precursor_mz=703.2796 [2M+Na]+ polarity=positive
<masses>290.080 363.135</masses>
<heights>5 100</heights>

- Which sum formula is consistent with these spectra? C16H24N2O4S
- Instrument: Bruker timsTOF Pro 2
- CE: 20/40/60 eV combined
- CCS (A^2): 253.6
